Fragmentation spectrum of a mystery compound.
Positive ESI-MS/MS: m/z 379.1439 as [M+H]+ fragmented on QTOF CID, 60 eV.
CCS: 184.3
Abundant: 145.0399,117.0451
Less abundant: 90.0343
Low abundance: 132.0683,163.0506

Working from [M+H]+: M = 379.1439 - 1.0073 = 378.1366 Da.
Formula: C17H22N4O4S, +1.2 ppm, RDBE 9 (one of 121 candidates at 10 ppm).
Sub-formulas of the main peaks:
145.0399 C8H5N2O+, loss of C9H18N2O3S
117.0451 C7H5N2+, loss of C10H18N2O4S
90.0343 C6H4N+, loss of C11H19N3O4S
Candidate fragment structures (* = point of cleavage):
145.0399 *C(=O)c1cn2ccccc2n1
117.0451 *c1cn2ccccc2n1
Formula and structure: C17H22N4O4S; O=C(c1cn2ccccc2n1)N1CCCC(S(=O)(=O)N2CCOCC2)C1
FYI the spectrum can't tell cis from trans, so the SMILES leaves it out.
